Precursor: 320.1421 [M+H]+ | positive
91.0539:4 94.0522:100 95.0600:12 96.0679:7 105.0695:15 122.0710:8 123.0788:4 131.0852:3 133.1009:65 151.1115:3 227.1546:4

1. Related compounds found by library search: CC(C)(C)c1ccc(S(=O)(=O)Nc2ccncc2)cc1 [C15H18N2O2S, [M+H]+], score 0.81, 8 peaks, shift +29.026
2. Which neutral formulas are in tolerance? C13H25ClF3NS (0.0 ppm), C15H23ClFNO3 (-0.7 ppm), C16H21N3O2S (-2.0 ppm); 22 CHNOPSFCl formulas within 5 ppm
3. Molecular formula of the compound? C16H21N3O2S
4. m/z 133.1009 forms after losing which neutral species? C6H9N3O2S
5. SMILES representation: Cc1cc(C)c(C)c(S(=O)(=O)N2CCc3nc[nH]c3C2)c1C
6. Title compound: 5-(2,3,5,6-TETRAMETHYLBENZENESULFONYL)-1H,4H,5H,6H,7H-IMIDAZO[4,5-C]PYRIDINE
7. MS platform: Orbitrap ID-X
8. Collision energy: 60% (normalized)
